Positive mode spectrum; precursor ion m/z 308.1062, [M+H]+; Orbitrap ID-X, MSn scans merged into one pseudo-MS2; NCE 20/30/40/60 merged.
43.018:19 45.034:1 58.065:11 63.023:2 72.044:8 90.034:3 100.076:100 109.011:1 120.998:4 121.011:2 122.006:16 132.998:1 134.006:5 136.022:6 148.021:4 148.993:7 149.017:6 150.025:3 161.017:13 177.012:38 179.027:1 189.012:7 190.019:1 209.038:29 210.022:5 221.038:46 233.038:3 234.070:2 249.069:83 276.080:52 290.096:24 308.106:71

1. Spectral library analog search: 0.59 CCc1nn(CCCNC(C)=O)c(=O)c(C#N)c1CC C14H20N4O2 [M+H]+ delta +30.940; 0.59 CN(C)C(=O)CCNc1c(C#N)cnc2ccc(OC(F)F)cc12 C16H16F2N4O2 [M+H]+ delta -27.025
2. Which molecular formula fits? C14H17N3O3S
3. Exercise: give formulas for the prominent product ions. 290.096 C14H16N3O2S+; 276.080 C13H14N3O2S+; 249.069 C12H13N2O2S+; 221.038 C10H9N2O2S+; 209.038 C9H9N2O2S+; 177.012 C8H5N2OS+; 100.076 C5H10NO+; 43.018 C2H3O+
4. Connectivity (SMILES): C(CCNc1ncc(C(=O)OC)c2sccc12)NC(C)=O
